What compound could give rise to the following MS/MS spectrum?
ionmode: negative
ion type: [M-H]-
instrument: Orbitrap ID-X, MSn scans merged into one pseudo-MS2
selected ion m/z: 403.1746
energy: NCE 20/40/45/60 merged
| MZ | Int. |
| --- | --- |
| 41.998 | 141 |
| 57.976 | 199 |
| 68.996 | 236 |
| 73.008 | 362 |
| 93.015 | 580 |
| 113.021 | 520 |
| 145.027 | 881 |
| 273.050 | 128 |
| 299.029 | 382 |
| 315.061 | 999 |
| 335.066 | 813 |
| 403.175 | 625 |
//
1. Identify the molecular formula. C21H23F3N4O
2. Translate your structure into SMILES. c1c(C(=O)NC2CCN(c3cc4c(nn3)CCCC4)CC2)cccc1C(F)(F)F
